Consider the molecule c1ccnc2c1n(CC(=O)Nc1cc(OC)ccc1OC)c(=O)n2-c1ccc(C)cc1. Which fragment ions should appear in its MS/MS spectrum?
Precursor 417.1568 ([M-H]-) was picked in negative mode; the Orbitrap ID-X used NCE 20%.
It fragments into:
(208.0867, 111)|(224.0825, 134) "C13H10N3O-"|(238.0976, 999) "C14H12N3O-"|(417.1557, 978) "C23H21N4O4-".
